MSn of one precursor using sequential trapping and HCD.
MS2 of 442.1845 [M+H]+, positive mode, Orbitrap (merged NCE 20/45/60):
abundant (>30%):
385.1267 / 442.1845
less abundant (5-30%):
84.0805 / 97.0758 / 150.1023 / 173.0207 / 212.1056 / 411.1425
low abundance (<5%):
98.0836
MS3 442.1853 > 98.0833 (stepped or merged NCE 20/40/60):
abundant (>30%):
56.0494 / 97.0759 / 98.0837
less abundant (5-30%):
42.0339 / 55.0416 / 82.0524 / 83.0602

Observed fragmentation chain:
C23H23F3N5O+ -(C18H13F3N3O)-> C5H10N2+
1. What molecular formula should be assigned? C23H22F3N5O
2. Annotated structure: CN1CCN(c2ccc(-c3cccc(NC(=O)c4ccc(C(F)(F)F)cc4)c3)nn2)CC1
